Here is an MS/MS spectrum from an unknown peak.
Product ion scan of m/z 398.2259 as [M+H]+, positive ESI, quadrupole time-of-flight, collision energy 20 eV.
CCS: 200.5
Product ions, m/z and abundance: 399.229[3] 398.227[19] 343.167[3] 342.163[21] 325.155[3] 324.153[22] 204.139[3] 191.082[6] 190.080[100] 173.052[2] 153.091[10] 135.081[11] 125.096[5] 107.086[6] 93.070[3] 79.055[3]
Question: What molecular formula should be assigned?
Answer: C20H29F2N3O3
Question: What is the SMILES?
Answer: CC(C)(C)OC1CC(CC(=O)NC2(c3noc(C(F)F)n3)CCC2)C12CCC2
